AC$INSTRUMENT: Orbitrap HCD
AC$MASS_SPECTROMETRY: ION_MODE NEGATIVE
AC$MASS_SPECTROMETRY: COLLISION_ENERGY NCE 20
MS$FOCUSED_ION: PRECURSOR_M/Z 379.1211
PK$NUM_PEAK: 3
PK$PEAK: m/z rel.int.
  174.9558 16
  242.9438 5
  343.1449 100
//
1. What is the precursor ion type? [M+Cl]-
2. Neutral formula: C22H20N2O2
3. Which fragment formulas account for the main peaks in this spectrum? 343.1449 C22H19N2O2-
4. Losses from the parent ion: ClH (hydrogen chloride) to 343.1449
5. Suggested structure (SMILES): c1(C)ccccc1C(=O)Nc1ccccc1NC(=O)c1ccccc1C
